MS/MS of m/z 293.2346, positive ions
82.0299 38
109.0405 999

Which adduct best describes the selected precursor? [M+H]+. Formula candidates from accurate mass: C13H29FN4O2 (-0.4 ppm), C14H33N2O2P (-2.2 ppm), C15H33ClN2O (-2.8 ppm), C16H28N4O (+3.5 ppm); 7 CHNOPSFCl formulas within 10 ppm. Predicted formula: C16H28N4O. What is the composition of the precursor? C16H29N4O+. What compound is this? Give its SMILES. CNCC1CCCN(C(=O)c2cnn(C(C)(C)C)c2C)C1. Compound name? {[1-(1-tert-butyl-5-methyl-1H-pyrazole-4-carbonyl)piperidin-3-yl]methyl}(methyl)amine. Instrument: Bruker timsTOF Pro 2. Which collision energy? 60 eV. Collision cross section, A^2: 176.0.
